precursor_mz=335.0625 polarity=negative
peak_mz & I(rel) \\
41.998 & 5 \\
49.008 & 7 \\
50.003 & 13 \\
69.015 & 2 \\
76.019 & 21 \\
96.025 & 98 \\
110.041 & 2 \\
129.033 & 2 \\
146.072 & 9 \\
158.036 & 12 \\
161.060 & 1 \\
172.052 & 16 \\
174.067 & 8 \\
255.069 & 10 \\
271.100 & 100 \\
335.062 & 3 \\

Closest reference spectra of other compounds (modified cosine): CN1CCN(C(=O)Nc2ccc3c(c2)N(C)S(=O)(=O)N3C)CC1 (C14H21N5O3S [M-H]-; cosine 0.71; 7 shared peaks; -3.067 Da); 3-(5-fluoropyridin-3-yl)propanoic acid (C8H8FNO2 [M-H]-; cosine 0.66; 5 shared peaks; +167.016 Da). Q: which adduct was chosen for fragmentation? [M-H]-. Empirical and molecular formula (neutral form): C14H13FN4O3S. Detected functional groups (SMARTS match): amide; aniline nitrogen; sulfonamide; benzene ring; pyridine; aryl fluoride. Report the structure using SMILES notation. CN1c2ccc(NC(=O)c3cncc(F)c3)cc2N(C)S1(=O)=O. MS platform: Orbitrap ID-X, MSn scans merged into one pseudo-MS2. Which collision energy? NCE 15/20/40/60 merged.
